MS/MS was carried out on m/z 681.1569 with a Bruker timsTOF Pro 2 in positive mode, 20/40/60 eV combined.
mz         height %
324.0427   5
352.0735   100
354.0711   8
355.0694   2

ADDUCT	[2M+Na]+
FORMULA	C16H15N3O3S
